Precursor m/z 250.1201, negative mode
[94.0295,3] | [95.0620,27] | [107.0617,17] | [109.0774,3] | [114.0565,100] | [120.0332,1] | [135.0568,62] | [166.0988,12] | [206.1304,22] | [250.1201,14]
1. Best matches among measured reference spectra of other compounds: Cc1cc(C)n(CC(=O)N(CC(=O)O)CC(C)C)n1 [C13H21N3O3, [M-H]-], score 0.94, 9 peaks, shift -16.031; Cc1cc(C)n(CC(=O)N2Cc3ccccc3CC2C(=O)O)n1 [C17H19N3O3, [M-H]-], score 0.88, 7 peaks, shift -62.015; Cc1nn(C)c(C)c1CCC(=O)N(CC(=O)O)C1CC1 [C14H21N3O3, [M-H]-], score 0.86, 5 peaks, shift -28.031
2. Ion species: [M-H]-
3. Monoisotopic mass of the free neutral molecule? 251.1270
4. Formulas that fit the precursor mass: C12H17N3O3 (+1.5 ppm), C9H18FN3O4 (-3.0 ppm), C10H22NO4P (-5.1 ppm), C10H14FN7 (-8.3 ppm); 9 CHNOPSFCl formulas within 10 ppm
5. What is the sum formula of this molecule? C12H17N3O3
6. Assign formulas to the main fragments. 206.1304 C11H16N3O-, 166.0988 C8H12N3O-, 135.0568 C7H7N2O-, 114.0565 C5H8NO2-, 109.0774 C6H9N2-, 107.0617 C6H7N2-, 95.0620 C5H7N2-, 94.0295 C5H4NO-
7. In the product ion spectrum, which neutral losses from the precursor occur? CO2 (carbon dioxide) to 206.1304
8. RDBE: 6
9. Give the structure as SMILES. Cc1cc(C)n(CC(=O)N(CC(=O)O)C2CC2)n1
10. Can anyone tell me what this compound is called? 2-[N-cyclopropyl-2-(3,5-dimethyl-1H-pyrazol-1-yl)acetamido]acetic acid
11. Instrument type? Bruker timsTOF Pro 2
12. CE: 20/40/60 eV combined
13. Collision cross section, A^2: 161.6
